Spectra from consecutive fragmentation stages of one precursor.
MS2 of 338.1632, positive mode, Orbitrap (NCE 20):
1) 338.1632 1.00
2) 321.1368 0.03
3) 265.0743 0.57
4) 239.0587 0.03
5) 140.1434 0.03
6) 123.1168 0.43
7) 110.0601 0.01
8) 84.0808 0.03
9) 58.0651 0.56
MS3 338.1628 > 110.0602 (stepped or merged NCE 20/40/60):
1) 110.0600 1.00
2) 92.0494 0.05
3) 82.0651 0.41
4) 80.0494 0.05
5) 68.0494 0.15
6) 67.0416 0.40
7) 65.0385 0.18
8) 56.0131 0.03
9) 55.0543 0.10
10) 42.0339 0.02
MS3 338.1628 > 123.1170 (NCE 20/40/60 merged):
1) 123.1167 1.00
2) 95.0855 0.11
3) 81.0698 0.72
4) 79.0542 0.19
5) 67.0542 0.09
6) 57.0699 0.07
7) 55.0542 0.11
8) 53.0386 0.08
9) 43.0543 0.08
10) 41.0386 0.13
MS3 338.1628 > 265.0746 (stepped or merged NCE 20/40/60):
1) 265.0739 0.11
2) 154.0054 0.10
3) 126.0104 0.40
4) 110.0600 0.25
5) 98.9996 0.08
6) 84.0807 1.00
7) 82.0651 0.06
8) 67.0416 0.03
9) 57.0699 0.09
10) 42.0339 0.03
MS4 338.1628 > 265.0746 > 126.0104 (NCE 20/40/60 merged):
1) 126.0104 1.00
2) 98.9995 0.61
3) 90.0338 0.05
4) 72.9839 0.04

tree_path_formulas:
C17H25ClN3O2+ -(C11H17ClN2O)-> C6H8NO+
C17H25ClN3O2+ -(C8H10ClN3O2)-> C9H15+
C17H25ClN3O2+ -(C4H11N)-> C13H14ClN2O2+ -(C7H9NO2)-> C6H5ClN+
Fragmented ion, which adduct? [M+H]+
Give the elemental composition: C17H24ClN3O2
Structure, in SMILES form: CC1(C)CC(NC(=O)C(=O)Nc2ccc(Cl)cc2)CC(C)(C)N1
